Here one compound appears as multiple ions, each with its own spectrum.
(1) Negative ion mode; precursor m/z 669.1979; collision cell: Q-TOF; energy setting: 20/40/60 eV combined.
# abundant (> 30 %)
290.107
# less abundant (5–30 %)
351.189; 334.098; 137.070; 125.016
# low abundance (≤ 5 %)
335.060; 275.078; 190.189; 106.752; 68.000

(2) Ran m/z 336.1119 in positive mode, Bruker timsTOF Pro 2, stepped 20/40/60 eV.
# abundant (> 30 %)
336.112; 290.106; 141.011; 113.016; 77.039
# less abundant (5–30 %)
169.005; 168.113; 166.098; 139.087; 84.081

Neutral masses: 335.1026 from 669.1979 as [2M-H]-, 335.1046 from 336.1119 as [M+H]+.
Identify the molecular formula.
C16H18ClN3O3
Which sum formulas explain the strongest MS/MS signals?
from the [M+H]+ precursor, 290.106 C15H17ClN3O+, 168.113 C8H14N3O+, 141.011 C7H6ClO+, 113.016 C6H6Cl+, 77.039 C6H5+
Inferred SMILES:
Cc1noc(C2CCCN(C(C(=O)O)c3cccc(Cl)c3)C2)n1
